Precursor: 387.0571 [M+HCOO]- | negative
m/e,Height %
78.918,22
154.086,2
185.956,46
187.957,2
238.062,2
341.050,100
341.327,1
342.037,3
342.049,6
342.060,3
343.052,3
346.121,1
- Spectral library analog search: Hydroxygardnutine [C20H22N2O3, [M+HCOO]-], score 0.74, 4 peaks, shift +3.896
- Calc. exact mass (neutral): 342.0579
- Which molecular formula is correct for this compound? C14H19BrN2O3
- Compute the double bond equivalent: 6
- Predicted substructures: amide, alcohol, pyridine, aryl bromide
- Putative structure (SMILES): Cn1cc(Br)c(C(=O)NC2CCC(CO)CC2)cc1=O
- Instrument: Bruker timsTOF Pro 2
- Collision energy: 20/40/60 eV combined
- CCS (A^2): 239.3
